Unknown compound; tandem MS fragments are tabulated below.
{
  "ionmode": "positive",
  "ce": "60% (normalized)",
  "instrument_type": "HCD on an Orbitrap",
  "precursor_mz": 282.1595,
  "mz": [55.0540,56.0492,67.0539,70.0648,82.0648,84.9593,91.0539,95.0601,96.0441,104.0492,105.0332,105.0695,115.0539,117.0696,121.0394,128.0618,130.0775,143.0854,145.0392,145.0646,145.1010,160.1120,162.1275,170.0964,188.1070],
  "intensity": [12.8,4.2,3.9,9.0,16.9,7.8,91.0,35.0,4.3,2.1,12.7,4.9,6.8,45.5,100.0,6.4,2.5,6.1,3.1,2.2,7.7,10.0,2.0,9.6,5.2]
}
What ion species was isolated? [M+H]+. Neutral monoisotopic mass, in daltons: 281.1528. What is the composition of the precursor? C17H20N3O+. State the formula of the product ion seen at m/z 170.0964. C12H12N+. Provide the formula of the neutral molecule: C17H19N3O. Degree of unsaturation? 10. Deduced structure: O=C(Nc1ccncc1)N1CCCCC1c1ccccc1.
